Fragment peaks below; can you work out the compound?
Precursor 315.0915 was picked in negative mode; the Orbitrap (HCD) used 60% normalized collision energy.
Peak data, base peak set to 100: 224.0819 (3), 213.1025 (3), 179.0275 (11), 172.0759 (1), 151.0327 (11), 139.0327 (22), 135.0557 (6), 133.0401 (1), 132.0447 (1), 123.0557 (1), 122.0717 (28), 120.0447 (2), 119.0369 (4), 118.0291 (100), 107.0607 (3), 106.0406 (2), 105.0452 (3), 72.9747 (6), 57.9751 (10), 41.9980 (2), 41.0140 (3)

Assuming [M-H]-, subtracting the adduct gives 315.0915 + 1.0073 = 316.0988 Da for the neutral.
27 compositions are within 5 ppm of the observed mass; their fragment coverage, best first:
C15H16N4O2S -2.0 ppm, 100%
C14H18ClFN2O3 -0.7 ppm, 77%
C12H14F2N4O4 +1.5 ppm, 71%
C17H17ClN2O2 +2.9 ppm, 59%
C16H17N2O3P +3.5 ppm, 59%
No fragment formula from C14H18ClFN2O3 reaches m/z 57.9751, yet C15H16N4O2S explains it as CNS-.
Top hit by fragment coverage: C15H16N4O2S [-2.0 ppm, RDBE 10]
Taking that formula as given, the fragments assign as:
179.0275 C8H7N2OS-, loss of C7H8N2O
151.0327 C7H7N2S-, loss of C8H8N2O2
139.0327 C6H7N2S-, loss of C9H8N2O2
118.0291 C7H4NO-, loss of C8H11N3OS
57.9751 CNS-, loss of C14H15N3O2
Assign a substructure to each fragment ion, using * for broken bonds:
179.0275 *C(=O)CSc1nc(C)cc(C)n1
151.0327 *CSc1nc(C)cc(C)n1
139.0327 *Sc1nc(C)cc(C)n1
118.0291 *N=Cc1cccc(O)c1
Confirmed: C(Sc1nc(C)cc(C)n1)C(=O)NN=Cc1cccc(O)c1 (C15H16N4O2S).
